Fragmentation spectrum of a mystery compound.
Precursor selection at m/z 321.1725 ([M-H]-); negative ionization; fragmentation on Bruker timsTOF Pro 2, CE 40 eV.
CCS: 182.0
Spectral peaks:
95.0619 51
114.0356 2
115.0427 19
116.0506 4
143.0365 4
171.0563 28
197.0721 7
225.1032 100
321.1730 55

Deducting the [M-H]- adduct from the precursor gives 321.1725 + 1.0073 = 322.1798 Da.
With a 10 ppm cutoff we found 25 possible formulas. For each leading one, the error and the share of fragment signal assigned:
C11H24ClFN8 +0.4 ppm, 96%
C19H22N4O +1.3 ppm, 99%
C9H20F2N10O +2.5 ppm, 97%
C11H26N6O3S +3.3 ppm, 74%
Tie-break: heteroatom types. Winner C19H22N4O (+1.3 ppm, RDBE 11); runner-up C9H20F2N10O needs more element kinds.
Key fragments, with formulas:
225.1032 C14H13N2O-, loss of C5H8N2
197.0721 C12H9N2O-, loss of C7H12N2
171.0563 C10H7N2O-, loss of C9H14N2
116.0506 C8H6N-, loss of C11H15N3O
115.0427 C8H5N-, loss of C11H16N3O
95.0619 C5H7N2-, loss of C14H14N2O
Answer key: 6-[3-(3,5-dimethyl-1H-pyrazol-1-yl)piperidine-1-carbonyl]-1H-indole (C19H22N4O); SMILES Cc1cc(C)n(C2CCCN(C(=O)c3ccc4cc[nH]c4c3)C2)n1
